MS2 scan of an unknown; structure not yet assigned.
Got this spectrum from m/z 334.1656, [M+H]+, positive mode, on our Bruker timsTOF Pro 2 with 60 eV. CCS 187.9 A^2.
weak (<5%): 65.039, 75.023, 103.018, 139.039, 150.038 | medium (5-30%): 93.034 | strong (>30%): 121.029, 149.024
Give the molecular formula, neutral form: C18H23NO5
What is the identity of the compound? 4-[4-(oxan-4-yloxy)piperidine-1-carbonyl]benzoic acid
Output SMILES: O=C(c1ccc(C(=O)O)cc1)N1CCC(OC2CCOCC2)CC1
